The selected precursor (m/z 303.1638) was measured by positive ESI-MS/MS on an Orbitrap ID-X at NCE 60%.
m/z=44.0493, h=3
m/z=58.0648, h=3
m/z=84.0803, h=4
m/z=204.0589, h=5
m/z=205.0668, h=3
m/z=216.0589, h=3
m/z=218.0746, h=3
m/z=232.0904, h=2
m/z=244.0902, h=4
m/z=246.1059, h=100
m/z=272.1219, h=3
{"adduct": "[M+H]+", "formula": "C16H22N4S", "fragments": "246.1059 C13H16N3S+; 244.0902 C13H14N3S+; 204.0589 C10H10N3S+", "name": "3-(4-methylpiperazin-1-yl)-8-thia-4,6-diazatricyclo[7.5.0.0^{2,7}]tetradeca-1(9),2,4,6-tetraene", "smiles": "n1cnc(N2CCN(C)CC2)c2c3c(sc12)CCCCC3"}
